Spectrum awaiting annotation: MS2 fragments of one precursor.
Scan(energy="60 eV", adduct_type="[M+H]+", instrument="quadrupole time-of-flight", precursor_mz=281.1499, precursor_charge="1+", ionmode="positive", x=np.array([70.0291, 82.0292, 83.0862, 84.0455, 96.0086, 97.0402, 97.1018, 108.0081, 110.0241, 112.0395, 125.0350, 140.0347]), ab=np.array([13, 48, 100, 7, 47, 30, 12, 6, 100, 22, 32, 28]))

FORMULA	C14H20N2O4
SMILES	COC(=O)c1ncoc1CNC(=O)CC1(C)CCCC1
